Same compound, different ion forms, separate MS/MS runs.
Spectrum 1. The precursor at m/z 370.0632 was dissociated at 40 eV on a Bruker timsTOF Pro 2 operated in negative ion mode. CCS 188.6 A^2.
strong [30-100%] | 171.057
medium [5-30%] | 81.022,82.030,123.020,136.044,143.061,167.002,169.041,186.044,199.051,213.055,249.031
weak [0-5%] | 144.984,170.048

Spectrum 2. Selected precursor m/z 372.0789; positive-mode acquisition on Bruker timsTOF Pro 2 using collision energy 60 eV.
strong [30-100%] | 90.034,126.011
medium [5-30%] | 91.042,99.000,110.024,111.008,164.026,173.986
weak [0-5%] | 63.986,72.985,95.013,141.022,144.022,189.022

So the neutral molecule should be 371.0705 from 370.0632 as [M-H]-, 371.0716 from 372.0789 as [M+H]+.
formula: C15H18ClN3O4S
fragments: from the [M+H]+ precursor, 173.986 C5H4NO4S+, 126.011 C6H5ClN+, 110.024 C5H4NO2+, 91.042 C6H5N+, 90.034 C6H4N+
smiles: c1cc(C(=O)NCc2ncccc2Cl)oc1S(=O)(=O)NC(C)(C)C
